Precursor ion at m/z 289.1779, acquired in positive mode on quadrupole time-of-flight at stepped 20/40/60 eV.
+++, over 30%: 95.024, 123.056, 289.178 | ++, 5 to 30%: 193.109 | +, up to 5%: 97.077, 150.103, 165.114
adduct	[M+H]+
formula	C14H20N6O
rdbe	8
smiles	CCn1cc(C(=O)N2CCCCC2c2n[nH]c(C)n2)cn1
